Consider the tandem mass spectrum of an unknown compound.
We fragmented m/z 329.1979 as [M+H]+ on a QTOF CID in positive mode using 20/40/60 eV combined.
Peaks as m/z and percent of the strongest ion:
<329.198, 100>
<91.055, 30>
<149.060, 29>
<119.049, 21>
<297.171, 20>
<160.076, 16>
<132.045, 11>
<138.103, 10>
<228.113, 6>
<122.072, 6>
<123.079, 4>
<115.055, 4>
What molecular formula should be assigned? C18H24N4O2. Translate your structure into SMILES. COCc1ccccc1C(=O)N1CCn2c(C(C)C)nnc2C1C.
